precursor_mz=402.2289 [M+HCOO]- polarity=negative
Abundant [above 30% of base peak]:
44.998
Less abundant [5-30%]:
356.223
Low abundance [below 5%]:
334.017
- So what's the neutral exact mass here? 357.2304
- Formula: C22H31NO3
- Structural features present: amide; alcohol; methoxy; benzene ring
- Structure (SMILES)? COc1cccc(CC2(C(=O)NC3CCCCC3O)CC3CCC2C3)c1
- Which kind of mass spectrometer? Orbitrap ID-X
- Collision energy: 20% (normalized)
